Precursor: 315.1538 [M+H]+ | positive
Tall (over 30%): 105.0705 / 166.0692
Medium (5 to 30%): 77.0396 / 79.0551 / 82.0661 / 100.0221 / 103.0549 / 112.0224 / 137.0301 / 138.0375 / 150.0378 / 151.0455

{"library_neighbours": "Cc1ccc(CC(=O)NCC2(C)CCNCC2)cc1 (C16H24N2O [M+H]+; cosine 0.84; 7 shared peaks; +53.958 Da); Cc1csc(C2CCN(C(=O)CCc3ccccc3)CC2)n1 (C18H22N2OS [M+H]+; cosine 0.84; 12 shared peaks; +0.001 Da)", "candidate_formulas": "C15H23FN2O2S (+0.3 ppm), C17H27ClOS (-1.9 ppm), C18H22N2OS (+3.9 ppm), C11H23FN2O7 (-7.7 ppm), C13H27ClO6 (-9.8 ppm); 39 CHNOPSFCl formulas within 10 ppm", "formula": "C18H22N2OS", "fragments": "166.0692 C9H12NS+; 105.0705 C8H9+; 100.0221 C4H6NS+; 79.0551 C6H7+; 77.0396 C6H5+", "diagnostic_ions": "77.0396 = phenyl", "smiles": "Cc1cnc(C2CCN(C(=O)Cc3ccccc3C)CC2)s1", "name": "1-[4-(5-methyl-1,3-thiazol-2-yl)piperidin-1-yl]-2-(2-methylphenyl)ethan-1-one", "instrument": "Bruker timsTOF Pro 2", "collision_energy": "60 eV", "ccs": "172.5"}
